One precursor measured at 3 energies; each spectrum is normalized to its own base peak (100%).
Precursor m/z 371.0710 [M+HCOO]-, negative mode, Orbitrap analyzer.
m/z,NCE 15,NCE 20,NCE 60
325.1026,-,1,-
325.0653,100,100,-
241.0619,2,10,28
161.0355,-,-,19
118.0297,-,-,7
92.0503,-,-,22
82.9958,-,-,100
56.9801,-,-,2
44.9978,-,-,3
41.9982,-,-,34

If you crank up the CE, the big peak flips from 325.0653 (C17H13N2O3S-) to 82.9958 (C4H3S-).
fragments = 325.0653 C17H13N2O3S-; 241.0619 C13H9N2O3-; 161.0355 C8H5N2O2-; 92.0503 C6H6N-; 82.9958 C4H3S-; 41.9982 CNO-
formula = C17H14N2O3S
smiles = O=C(NCc1ccco1)c1cccc(NC(=O)c2cccs2)c1
